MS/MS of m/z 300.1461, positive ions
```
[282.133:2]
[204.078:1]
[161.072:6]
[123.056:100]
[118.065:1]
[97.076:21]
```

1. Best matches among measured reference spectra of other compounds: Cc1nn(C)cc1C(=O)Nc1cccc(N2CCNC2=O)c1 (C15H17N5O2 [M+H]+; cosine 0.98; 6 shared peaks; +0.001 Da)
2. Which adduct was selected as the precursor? [M+H]+
3. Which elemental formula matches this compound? C15H17N5O2
4. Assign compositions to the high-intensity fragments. 161.072 C9H9N2O+; 123.056 C6H7N2O+; 97.076 C5H9N2+
5. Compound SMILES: Cc1c(C(=O)Nc2cccc(N3CCNC3=O)c2)cnn1C
6. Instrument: Bruker timsTOF Pro 2
7. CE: 40 eV
8. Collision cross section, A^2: 166.2
